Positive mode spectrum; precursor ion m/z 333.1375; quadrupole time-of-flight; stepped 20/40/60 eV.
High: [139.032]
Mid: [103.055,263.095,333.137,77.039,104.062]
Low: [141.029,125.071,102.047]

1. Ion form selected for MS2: [M+H]+
2. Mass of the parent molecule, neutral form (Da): 332.1292
3. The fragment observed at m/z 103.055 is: C8H7+
4. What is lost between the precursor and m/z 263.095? C4H6O
5. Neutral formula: C18H21ClN2O2
6. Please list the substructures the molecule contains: secondary amine; benzene ring; pyridine; aryl chloride
7. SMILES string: Cc1ccc(CNCc2ccnc(OC3CCOC3)c2)cc1Cl
